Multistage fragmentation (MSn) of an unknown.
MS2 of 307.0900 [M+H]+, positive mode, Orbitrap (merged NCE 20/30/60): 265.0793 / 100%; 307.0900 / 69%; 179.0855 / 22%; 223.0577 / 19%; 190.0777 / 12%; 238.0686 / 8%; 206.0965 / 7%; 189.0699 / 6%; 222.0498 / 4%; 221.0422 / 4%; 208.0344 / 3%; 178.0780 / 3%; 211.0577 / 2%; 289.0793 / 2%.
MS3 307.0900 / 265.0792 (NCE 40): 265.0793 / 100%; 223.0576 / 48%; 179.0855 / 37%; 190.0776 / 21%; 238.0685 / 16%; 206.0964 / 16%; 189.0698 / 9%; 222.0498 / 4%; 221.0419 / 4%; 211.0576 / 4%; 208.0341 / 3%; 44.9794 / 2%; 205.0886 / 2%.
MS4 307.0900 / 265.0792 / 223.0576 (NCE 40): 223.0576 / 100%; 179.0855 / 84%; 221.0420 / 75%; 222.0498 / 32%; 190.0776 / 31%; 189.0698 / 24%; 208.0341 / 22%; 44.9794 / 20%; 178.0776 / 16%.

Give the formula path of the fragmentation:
C18H15N2OS+, minus C2H2O gives C16H13N2S+, minus CH2N2 gives C15H11S+
Anyone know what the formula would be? C18H14N2OS
SMILES: CC(=O)Nc1nc(-c2ccc3c(c2)Cc2ccccc2-3)cs1
